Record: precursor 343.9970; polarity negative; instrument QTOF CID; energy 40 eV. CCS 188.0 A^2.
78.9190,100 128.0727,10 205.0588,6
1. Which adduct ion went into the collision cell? [M-H]-
2. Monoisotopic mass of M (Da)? 345.0034
3. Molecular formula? C13H16BrNO3S
4. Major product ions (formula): 128.0727 C6H10NO2-; 78.9190 Br-
5. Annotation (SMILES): CC(C(=O)N1CCC(C(=O)O)CC1)c1ccc(Br)s1
